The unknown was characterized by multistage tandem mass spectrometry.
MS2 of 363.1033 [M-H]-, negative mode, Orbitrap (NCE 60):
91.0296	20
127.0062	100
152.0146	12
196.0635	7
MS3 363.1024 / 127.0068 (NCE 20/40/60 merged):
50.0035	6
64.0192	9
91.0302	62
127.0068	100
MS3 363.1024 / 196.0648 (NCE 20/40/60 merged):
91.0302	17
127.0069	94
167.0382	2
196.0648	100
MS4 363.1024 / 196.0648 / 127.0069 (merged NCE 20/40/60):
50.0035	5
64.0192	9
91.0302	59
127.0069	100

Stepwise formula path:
C17H17ClFN4O2-, minus C12H13FN2O2 gives C5H4ClN2-
C17H17ClFN4O2-, minus C8H6FNO2 gives C9H11ClN3-, minus C4H7N gives C5H4ClN2-
Formula:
C17H18ClFN4O2
Proposed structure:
COc1ccc(NC(=O)N2CCN(c3ccncc3Cl)CC2)cc1F
